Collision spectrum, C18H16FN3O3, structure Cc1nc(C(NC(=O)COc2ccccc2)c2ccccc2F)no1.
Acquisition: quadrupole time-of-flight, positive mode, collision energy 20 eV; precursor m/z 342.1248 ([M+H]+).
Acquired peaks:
122.0403 (3) = C7H5FN+
136.0559 (5) = C8H7FN+
149.0515 (12) = C8H6FN2+
150.0354 (3) = C8H5FNO+
178.0784 (2) = C9H9FN3+
191.0618 (100) = C10H8FN2O+
206.0735 (2) = C10H9FN3O+
230.0974 (3) = C14H13FNO+
258.0929 (7) = C15H13FNO2+
300.1149 (3) = C16H15FN3O2+
Collision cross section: 177.9
